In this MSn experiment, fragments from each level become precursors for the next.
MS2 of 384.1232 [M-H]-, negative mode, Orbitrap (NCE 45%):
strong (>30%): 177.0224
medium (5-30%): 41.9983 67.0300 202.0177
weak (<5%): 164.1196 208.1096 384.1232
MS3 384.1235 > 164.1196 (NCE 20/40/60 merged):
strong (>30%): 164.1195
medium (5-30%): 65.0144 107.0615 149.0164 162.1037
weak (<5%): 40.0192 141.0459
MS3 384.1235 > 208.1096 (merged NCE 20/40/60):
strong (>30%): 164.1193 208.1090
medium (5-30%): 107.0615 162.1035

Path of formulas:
C19H19ClN5O2- -(C10H5ClN2O2)-> C9H14N3-
C19H19ClN5O2- -(C9H5ClN2)-> C10H14N3O2-
Question: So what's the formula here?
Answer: C19H20ClN5O2
Question: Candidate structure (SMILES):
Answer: O=C(NC1CC(Cn2ccnc2)CC1O)c1cn[nH]c1-c1ccc(Cl)cc1
